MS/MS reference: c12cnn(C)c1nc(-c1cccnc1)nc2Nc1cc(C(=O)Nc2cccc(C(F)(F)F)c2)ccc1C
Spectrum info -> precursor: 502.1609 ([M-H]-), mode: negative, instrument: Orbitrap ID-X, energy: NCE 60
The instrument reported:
strong (>30%): 160.038 [C7H5F3N-] 225.089 [C11H9N6-]
medium (5-30%): 65.014 131.061 [C8H7N2-] 155.061 186.017 [C8H3F3NO-] 274.110 298.086 314.105 [C18H12N5O-] 315.136 [C18H15N6-] 318.086 341.116
